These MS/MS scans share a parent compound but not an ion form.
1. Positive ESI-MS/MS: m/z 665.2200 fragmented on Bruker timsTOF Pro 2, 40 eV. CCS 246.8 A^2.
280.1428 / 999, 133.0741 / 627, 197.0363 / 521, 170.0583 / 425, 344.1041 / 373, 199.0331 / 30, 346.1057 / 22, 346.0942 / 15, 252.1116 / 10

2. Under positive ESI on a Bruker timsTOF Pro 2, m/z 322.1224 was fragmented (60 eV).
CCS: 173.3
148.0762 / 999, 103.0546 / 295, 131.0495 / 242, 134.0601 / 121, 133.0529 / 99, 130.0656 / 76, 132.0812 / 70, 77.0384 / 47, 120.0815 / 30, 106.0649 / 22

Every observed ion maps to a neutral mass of 321.1154 from 665.2200 as [2M+Na]+; 321.1151 from 322.1224 as [M+H]+.
formula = C15H19N3O3S
fragments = from the [2M+Na]+ precursor, 344.1041 C15H19N3NaO3S+; 170.0583 C9H9NNaO+; 133.0741 C6H10N2Na+
smiles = CC(C)n1cnc(S(=O)(=O)N2CCCc3cccc(O)c32)c1
